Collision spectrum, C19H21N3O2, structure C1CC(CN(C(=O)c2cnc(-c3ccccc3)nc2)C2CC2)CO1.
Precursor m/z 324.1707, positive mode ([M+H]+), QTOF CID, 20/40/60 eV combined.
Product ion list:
strong (>30%): 183.0561 [C11H7N2O+] 324.1715 [C19H22N3O2+]
medium (5-30%): 104.0501 [C7H6N+] 128.0503 155.0611 [C10H7N2+] 185.0717 [C11H9N2O+] 224.0825 [C13H10N3O+]
weak (<5%): 77.0397 [C6H5+] 80.0504 [C5H6N+] 82.0299 [C4H4NO+] 82.0661 [C5H8N+] 94.0659 [C6H8N+]
